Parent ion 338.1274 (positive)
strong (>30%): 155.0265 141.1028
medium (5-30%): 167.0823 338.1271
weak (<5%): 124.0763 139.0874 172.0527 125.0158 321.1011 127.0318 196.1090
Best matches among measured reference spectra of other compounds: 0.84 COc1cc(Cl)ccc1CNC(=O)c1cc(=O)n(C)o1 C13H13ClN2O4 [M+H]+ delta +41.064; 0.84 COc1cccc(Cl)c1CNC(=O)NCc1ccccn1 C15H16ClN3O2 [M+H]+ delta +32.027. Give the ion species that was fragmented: [M+H]+. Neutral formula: C16H20ClN3O3. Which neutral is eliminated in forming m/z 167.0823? C8H10ClNO. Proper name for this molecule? (4aR,7aS)-N-[(5-chloro-2-methoxyphenyl)methyl]-5-oxo-octahydro-1H-pyrrolo[3,4-b]pyridine-1-carboxamide. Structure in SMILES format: COc1ccc(Cl)cc1CNC(=O)N1CCCC2C(=O)NCC21. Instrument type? Bruker timsTOF Pro 2. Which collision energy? 20 eV. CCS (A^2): 182.7.
